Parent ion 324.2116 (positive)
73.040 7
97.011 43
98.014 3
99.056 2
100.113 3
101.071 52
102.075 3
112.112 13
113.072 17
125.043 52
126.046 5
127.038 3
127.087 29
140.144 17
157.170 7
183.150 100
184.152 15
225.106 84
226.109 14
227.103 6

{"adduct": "[M+H]+", "neutral_mass": "323.2031", "formula": "C17H29N3OS", "fragments": "225.106 C11H17N2OS+; 183.150 C10H19N2O+; 140.144 C9H18N+; 127.087 C6H11N2O+; 125.043 C7H9S+; 113.072 C5H9N2O+; 101.071 C4H9N2O+; 97.011 C5H5S+", "smiles": "CC(Cc1ccsc1)NC(=O)NCCCN1CCCCC1C", "instrument": "Bruker timsTOF Pro 2", "collision_energy": "40 eV", "ccs": "175.4"}
